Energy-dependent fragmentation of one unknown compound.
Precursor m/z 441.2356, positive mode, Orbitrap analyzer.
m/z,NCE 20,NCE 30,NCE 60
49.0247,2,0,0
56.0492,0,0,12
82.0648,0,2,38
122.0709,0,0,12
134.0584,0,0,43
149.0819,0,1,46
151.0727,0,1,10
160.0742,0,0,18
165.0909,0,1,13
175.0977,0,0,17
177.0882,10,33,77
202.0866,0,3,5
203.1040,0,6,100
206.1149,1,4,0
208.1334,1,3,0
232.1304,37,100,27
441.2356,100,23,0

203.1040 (C9H11N6+) becomes the base peak at high energy, while 441.2356 (C21H29N8O3+) holds that role at low energy.
1. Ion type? [M+H]+
2. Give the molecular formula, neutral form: C21H28N8O3
3. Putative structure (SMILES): COc1ccc(CCNC(=O)CN2CCN(c3ncnc4c3nnn4C)CC2)cc1OC
